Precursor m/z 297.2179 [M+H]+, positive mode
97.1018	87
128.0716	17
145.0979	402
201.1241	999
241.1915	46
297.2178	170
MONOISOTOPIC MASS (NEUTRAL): 296.2100
Candidate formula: C16H28N2O3
Composition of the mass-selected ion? C16H29N2O3+
What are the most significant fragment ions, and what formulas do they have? 201.1241 C9H17N2O3+; 145.0979 C6H13N2O2+; 97.1018 C7H13+
What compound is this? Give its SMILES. CCC(=O)N1CCC(NC(=O)COC2CCCC(C)C2)C1
State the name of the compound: 2-[(3-methylcyclohexyl)oxy]-N-(1-propanoylpyrrolidin-3-yl)acetamide
Which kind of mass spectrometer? Bruker timsTOF Pro 2
CE: 20 eV
Collision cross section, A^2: 182.2
